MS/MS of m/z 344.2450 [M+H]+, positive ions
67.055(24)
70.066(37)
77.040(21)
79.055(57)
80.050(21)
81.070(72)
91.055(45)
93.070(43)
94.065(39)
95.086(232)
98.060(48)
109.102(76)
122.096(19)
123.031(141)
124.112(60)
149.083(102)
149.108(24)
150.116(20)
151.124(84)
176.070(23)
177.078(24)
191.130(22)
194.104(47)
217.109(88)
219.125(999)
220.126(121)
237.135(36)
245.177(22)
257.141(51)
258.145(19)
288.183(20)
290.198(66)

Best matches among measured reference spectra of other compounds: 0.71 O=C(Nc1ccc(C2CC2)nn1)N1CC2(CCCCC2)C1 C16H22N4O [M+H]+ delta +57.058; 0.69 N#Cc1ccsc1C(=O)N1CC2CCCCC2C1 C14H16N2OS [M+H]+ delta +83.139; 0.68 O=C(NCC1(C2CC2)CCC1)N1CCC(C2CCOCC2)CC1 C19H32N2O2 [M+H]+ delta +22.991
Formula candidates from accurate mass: C19H29N5O (+1.5 ppm), C19H37NS2 (+2.9 ppm), C17H34N3O2P (-3.3 ppm), C18H34ClN3O (-3.8 ppm), C18H33NO5 (+5.4 ppm); 12 CHNOPSFCl formulas within 10 ppm
So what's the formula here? C19H29N5O
Structural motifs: amide, pyrrolidine
Any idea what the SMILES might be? C=C(C)Cn1c(C(=O)N2CCCC2)nnc1N1CC2CCCCC2C1
Instrument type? Bruker timsTOF Pro 2
Collision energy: 60 eV
CCS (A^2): 186.8
